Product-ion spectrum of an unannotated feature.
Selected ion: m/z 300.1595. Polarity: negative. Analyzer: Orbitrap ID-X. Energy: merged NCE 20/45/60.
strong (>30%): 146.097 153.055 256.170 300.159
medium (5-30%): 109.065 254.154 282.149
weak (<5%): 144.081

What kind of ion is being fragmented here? [M-H]-
Computed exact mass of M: 301.1678
Precursor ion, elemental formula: C18H22NO3-
Formula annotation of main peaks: 256.170 C17H22NO-; 153.055 C8H9O3-; 146.097 C10H12N-
Looking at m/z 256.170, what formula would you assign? C17H22NO-
What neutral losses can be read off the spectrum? CO2 (carbon dioxide) to 256.170
Determine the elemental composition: C18H23NO3
Ring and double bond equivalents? 8
Q: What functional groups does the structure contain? carboxylic acid, amide, benzene ring
Proper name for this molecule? 2-(5,6,7,8-tetrahydronaphthalen-2-ylcarbamoyl)cyclohexanecarboxylic acid
Molecular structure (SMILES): OC(=O)C1CCCCC1C(=O)Nc1ccc2c(c1)CCCC2
